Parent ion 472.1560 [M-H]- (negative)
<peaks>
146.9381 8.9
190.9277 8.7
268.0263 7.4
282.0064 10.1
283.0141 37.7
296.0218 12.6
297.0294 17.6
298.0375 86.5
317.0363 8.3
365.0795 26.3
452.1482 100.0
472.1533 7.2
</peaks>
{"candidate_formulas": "C23H25ClFN5O3 (+0.6 ppm), C17H28F4N5O2PS (-1.0 ppm), C16H27N9O4S2 (+1.1 ppm), C17H29F2N3O8S (-2.3 ppm), C18H33ClF5NOS2 (+4.3 ppm); 134 CHNOPSFCl formulas within 5 ppm", "formula": "C23H25ClFN5O3", "class": "Amino acids, peptides, and analogues", "smiles": "CNC(=O)CN1CCC(Oc2cc3c(Nc4cccc(Cl)c4F)ncnc3cc2OC)CC1", "name": "Sapitinib", "instrument": "Orbitrap ID-X", "collision_energy": "NCE 30"}
